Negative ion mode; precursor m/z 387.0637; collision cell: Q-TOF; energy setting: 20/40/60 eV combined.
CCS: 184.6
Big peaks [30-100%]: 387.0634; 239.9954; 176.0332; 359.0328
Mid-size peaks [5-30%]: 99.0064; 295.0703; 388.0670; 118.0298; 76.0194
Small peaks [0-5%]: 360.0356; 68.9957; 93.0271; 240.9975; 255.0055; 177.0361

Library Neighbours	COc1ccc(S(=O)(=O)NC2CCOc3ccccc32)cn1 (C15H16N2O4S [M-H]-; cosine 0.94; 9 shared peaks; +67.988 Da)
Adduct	[M-H]-
Formula	C16H15F3N2O4S
Fragments	359.0328 C14H10F3N2O4S-; 239.9954 C7H5F3NO3S-; 176.0332 C7H5F3NO-; 118.0298 C7H4NO-; 99.0064 C2H2F3O-; 76.0194 C5H2N-
Neutral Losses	C2H4 (ethylene) to 359.0328
Rdbe	9
Groups	sulfonamide, benzene ring, pyridine, trifluoromethyl
Smiles	O=S(=O)(NC1CCOc2ccccc21)c1ccc(OCC(F)(F)F)nc1
